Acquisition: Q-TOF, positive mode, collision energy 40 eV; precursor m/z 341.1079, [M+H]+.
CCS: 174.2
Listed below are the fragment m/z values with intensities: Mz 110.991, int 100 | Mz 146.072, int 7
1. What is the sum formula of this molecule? C17H16N4O2S
2. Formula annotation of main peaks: 146.072 C8H8N3+, 110.991 C5H3OS+
3. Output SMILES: O=C(c1cccs1)N1CCOCC1c1ncnn1-c1ccccc1
